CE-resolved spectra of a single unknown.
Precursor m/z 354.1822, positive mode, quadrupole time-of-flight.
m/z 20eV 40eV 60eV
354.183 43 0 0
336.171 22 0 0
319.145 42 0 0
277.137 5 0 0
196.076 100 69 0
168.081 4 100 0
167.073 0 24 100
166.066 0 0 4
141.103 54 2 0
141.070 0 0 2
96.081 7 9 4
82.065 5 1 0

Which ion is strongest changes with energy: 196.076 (C13H10NO+) at the low end, 167.073 (C12H9N+) at the high end.
{"adduct": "[M+H]+", "fragments": "336.171 C20H22N3O2+, 319.145 C20H19N2O2+, 196.076 C13H10NO+, 168.081 C12H10N+, 167.073 C12H9N+, 141.103 C7H13N2O+", "formula": "C20H23N3O3", "smiles": "NC(=O)CC1(O)CCCN(C(=O)c2cccc(Nc3ccccc3)c2)C1", "name": "2-{3-hydroxy-1-[3-(phenylamino)benzoyl]piperidin-3-yl}acetamide"}
